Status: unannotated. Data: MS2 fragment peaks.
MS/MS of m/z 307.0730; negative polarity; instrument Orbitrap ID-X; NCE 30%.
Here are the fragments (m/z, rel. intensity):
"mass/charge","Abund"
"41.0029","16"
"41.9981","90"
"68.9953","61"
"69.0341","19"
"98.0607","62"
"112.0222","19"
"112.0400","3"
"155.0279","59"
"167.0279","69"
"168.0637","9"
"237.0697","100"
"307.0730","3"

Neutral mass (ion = [M-H]-): 307.0730 + 1.0073 = 308.0803 Da.
Accurate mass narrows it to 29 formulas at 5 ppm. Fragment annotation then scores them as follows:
C10H12N8O2S -0.4 ppm, 68%
C12H15F3N2O2S -1.2 ppm, 100%
C9H16F4N2O3S -4.9 ppm, 75%
In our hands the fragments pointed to C12H15F3N2O2S: -1.2 ppm, RDBE 5.
Major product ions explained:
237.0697 C11H13N2O2S-, loss of CHF3
167.0279 C7H7N2OS-, loss of C5H7F3O
155.0279 C6H7N2OS-, loss of C6H7F3O
112.0222 C5H6NS-, loss of C7H8F3NO2
98.0607 C5H8NO-, loss of C7H6F3NOS
69.0341 C4H5O-, loss of C8H9F3N2OS
68.9953 CF3-, loss of C11H14N2O2S
41.9981 CNO-, loss of C11H14F3NOS; cyanate
41.0029 C2HO-, loss of C10H13F3N2OS
What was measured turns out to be Cc1cscc1NC(=O)N1CCC(O)(C(F)(F)F)CC1, i.e. C12H15F3N2O2S.
